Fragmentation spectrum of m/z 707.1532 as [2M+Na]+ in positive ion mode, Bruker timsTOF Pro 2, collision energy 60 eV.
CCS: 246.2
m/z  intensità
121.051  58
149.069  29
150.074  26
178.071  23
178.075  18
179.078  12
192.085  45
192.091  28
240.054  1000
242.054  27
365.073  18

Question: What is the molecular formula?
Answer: C15H19ClN2O3S
Question: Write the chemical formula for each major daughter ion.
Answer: 192.085 C11H14NS+
Question: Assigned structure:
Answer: c1(Cl)ccccc1CS(=O)CC(=O)N1CCN(C(C)=O)CC1
